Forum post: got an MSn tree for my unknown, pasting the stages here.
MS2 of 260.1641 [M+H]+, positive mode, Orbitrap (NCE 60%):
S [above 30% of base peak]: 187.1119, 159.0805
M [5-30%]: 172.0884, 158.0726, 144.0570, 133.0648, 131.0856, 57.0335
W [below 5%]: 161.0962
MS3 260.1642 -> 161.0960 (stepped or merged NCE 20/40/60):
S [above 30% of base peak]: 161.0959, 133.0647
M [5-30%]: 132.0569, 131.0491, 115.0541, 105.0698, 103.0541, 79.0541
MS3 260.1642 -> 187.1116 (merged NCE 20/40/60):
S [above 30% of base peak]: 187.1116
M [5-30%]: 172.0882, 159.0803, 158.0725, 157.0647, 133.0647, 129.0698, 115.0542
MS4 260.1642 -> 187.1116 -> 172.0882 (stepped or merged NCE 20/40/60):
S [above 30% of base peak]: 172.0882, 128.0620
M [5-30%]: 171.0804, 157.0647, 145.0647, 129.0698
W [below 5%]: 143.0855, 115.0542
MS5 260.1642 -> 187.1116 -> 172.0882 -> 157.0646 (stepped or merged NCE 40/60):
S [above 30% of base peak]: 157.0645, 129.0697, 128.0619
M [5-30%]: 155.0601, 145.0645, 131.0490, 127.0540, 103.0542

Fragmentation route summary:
C16H22NO2+ -(C5H9NO)-> C11H13O+
C16H22NO2+ -(C3H7NO)-> C13H15O+ -(CH3)-> C12H12O+ -(CH3)-> C11H9O+
{"formula": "C16H21NO2", "class": "Benzenoids > Indanes", "name": "Ramelteon", "smiles": "CCC(=O)NCCC1CCc2ccc3c(c21)CCO3"}
